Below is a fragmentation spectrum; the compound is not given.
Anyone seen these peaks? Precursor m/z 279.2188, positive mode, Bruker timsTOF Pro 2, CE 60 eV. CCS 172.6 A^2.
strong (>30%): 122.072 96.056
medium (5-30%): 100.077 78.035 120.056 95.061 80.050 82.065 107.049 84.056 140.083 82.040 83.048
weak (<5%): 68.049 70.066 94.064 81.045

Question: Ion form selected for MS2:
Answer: [M+H]+
Question: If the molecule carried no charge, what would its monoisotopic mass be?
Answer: 278.2107
Question: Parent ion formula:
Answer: C15H27N4O+
Question: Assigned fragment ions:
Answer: 122.072 C6H8N3+; 120.056 C6H6N3+; 100.077 C5H10NO+; 96.056 C4H6N3+; 78.035 C5H4N+
Question: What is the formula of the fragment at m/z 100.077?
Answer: C5H10NO+
Question: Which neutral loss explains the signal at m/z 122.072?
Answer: C9H19NO
Question: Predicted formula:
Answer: C15H26N4O
Question: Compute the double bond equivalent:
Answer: 5
Question: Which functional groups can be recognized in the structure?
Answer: secondary amine
Question: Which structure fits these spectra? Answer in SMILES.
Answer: n1cnn2c1CCC(NCCOC1CCCCC1C)C2
